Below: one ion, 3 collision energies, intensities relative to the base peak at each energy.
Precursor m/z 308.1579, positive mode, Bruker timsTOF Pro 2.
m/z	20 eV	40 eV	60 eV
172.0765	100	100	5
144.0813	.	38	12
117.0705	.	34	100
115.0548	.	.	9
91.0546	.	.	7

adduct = [M+H]+
fragments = 172.0765 C11H10NO+, 144.0813 C10H10N+
formula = C16H19F2N3O
smiles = C1(C(F)F)CNCCN1C(=O)c1cc2c(C)cc(C)cc2[nH]1
name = 2-[2-(difluoromethyl)piperazine-1-carbonyl]-4,6-dimethyl-1H-indole
